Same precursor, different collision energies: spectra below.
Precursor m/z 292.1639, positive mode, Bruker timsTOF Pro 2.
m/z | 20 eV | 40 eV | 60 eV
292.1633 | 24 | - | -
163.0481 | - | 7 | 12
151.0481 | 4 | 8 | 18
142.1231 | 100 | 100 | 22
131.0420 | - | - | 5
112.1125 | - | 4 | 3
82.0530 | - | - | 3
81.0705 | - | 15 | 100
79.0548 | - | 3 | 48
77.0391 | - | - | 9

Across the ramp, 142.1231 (C8H16NO+) is the base peak at the low end and 81.0705 (C6H9+) at the high end.
ADDUCT: [M+H]+
FRAGMENTS: 163.0481 C6H6F3N2+, 151.0481 C5H6F3N2+, 142.1231 C8H16NO+, 81.0705 C6H9+
FORMULA: C13H20F3N3O
SMILES: n1(CC(F)(F)F)ccnc1CN(C)C1CCCCC1O
